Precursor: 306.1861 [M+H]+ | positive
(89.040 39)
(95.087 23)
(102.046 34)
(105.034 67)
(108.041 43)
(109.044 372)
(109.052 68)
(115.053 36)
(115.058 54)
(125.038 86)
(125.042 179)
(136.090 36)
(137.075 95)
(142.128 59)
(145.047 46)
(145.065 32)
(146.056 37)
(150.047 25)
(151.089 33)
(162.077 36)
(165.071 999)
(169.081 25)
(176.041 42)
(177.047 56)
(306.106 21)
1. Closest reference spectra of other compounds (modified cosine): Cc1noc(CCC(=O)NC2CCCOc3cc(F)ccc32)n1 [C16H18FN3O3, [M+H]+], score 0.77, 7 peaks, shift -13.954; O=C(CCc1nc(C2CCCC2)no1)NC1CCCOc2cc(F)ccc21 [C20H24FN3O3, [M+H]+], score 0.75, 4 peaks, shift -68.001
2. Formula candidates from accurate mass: C18H24FNO2 (-0.9 ppm), C11H21F2N7O (+4.1 ppm), C16H23F4N (+7.1 ppm); 13 CHNOPSFCl formulas within 10 ppm
3. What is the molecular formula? C18H24FNO2
4. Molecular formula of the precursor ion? C18H25FNO2+
5. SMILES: Fc1ccc2c(c1)OCCCC2NC1CC2(CCOCC2)C1
6. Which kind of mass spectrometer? Bruker timsTOF Pro 2
7. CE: stepped 20/40/60 eV
